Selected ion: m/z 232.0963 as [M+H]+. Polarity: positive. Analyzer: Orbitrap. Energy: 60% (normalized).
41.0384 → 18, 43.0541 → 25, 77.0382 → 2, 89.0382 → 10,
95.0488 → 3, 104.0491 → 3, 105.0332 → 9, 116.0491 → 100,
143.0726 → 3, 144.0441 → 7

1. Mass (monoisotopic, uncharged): 231.0895
2. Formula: C13H13NO3
3. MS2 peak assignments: 144.0441 C9H6NO+, 143.0726 C10H9N+, 116.0491 C8H6N+, 43.0541 C3H7+, 41.0384 C3H5+
4. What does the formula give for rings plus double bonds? 8
5. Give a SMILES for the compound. CC(C)c1oc(-c2ccccc2)nc1C(=O)O
6. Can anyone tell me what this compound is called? 2-phenyl-5-(propan-2-yl)-1,3-oxazole-4-carboxylic acid
